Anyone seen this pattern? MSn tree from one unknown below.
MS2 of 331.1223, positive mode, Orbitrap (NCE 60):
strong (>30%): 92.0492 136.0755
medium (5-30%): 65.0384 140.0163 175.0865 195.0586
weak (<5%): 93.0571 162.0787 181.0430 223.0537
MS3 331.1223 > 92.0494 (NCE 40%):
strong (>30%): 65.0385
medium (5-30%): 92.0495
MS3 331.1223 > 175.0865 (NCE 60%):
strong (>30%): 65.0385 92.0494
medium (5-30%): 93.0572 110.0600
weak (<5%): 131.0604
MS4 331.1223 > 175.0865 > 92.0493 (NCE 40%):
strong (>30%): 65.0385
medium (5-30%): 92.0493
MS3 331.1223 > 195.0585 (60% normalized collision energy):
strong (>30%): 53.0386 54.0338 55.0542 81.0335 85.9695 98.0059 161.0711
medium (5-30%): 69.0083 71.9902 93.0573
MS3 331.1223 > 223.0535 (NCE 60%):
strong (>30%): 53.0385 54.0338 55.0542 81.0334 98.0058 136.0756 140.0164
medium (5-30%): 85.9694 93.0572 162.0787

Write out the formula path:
C16H19N4O2S+ -(C10H13N3O2S)-> C6H6N+
C16H19N4O2S+ -(C6H8N2OS)-> C10H11N2O+ -(C4H5NO)-> C6H6N+
C16H19N4O2S+ -(C7H8N2O)-> C9H11N2OS+
C16H19N4O2S+ -(C6H8N2)-> C10H11N2O2S+
1. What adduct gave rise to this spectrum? [M+H]+
2. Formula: C16H18N4O2S
3. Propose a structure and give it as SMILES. CCc1cc(=O)n2c(n1)SCC2CC(=O)NCc1ccncc1
